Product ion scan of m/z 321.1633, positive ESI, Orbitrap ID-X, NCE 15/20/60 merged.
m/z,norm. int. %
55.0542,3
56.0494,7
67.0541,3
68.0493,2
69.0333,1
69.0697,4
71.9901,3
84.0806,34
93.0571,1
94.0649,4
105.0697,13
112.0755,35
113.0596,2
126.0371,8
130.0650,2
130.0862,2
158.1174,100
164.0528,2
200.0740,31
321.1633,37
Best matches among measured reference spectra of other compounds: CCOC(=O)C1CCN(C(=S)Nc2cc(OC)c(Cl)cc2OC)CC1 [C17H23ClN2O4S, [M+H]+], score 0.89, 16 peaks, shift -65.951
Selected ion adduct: [M+H]+
Chemical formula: C17H24N2O2S
Assign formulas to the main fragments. 200.0740 C9H14NO2S+, 158.1174 C8H16NO2+, 112.0755 C6H10NO+, 105.0697 C8H9+, 84.0806 C5H10N+
Characteristic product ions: 84.0806 = tetrahydropyridinium (piperidine type)
Connectivity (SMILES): C1CN(C(=S)NCCc2ccccc2)CCC1C(=O)OCC
